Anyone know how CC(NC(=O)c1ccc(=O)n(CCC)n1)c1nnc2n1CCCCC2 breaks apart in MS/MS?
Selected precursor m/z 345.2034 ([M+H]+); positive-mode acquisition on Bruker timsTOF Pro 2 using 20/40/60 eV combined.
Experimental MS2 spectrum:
mass/charge, Relative %, ion
96.056, 10, C4H6N3+
109.064, 10, 
122.072, 18, C6H8N3+
138.103, 31, C7H12N3+
160.113, 9, 
164.119, 56, C9H14N3+
165.066, 22, C8H9N2O2+
345.204, 100, C17H25N6O2+
CCS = 190.4
